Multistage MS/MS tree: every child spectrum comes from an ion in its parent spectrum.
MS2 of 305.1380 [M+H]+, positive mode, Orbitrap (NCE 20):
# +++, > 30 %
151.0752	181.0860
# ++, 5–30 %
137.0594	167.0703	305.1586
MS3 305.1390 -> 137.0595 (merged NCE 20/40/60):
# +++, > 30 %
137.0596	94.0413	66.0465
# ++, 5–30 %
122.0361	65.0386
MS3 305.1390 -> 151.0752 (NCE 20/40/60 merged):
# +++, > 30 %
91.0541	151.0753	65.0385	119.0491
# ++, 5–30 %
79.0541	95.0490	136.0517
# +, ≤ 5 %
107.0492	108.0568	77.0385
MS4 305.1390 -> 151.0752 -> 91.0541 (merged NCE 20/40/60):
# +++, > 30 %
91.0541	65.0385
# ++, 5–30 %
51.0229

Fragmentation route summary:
C17H21O5+ -(C9H12O3)-> C8H9O2+
C17H21O5+ -(C8H10O3)-> C9H11O2+ -(C2H4O2)-> C7H7+
{"formula": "C17H20O5", "smiles": "COc1cc(CCc2cc(OC)c(O)c(OC)c2)ccc1O", "name": "Dendrophenol", "reported_from": "Dendrobium nobile, Dendrobium loddigesii, Dendrobium moniliforme and 24 more"}
